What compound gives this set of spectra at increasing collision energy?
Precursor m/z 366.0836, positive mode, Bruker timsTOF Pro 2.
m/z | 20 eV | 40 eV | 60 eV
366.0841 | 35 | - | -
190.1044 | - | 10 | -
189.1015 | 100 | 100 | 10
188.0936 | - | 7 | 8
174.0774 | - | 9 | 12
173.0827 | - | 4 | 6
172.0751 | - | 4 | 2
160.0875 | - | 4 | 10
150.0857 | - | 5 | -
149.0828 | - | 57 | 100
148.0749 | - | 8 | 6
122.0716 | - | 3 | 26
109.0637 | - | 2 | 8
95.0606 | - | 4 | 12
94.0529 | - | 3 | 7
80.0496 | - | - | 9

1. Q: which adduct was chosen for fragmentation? [M+H]+
2. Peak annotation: 174.0774 C8H8N5+; 95.0606 C5H7N2+
3. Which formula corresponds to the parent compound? C15H13F2N5O2S
4. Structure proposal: Cc1ccc(-n2nc(C)cc2NS(=O)(=O)c2ccc(F)cc2F)nn1
5. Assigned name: 2,4-difluoro-N-[3-methyl-1-(6-methylpyridazin-3-yl)-1H-pyrazol-5-yl]benzene-1-sulfonamide
